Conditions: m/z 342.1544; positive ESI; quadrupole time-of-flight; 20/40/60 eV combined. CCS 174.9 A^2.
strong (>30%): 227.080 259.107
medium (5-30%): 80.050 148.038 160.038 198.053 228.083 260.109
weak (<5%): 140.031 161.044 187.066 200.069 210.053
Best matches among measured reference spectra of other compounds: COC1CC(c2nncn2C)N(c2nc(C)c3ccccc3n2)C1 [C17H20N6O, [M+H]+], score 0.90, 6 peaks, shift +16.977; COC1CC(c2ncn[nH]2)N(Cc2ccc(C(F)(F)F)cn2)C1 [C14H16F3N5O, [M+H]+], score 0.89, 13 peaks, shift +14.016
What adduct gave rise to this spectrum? [M+H]+
State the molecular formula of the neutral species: C15H18F3N5O
Product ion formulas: 259.107 C12H14F3N2O+, 227.080 C11H10F3N2+, 198.053 C10H7F3N+, 160.038 C7H5F3N+, 148.038 C6H5F3N+
Candidate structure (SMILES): COC1CC(c2nncn2C)N(Cc2ccc(C(F)(F)F)cn2)C1
